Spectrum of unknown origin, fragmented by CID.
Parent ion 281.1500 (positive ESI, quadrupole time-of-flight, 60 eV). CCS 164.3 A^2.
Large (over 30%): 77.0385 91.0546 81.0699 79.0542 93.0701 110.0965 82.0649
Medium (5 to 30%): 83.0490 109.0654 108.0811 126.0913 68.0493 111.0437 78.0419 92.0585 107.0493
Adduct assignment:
[M+H]+
Give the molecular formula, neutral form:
C14H20N2O4
Which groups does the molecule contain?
carboxylic acid, alcohol, urea, pyrrolidine
Enter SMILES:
O=C(NC1CC2(C(=O)O)CC12)N1CCC2CCC(O)C21
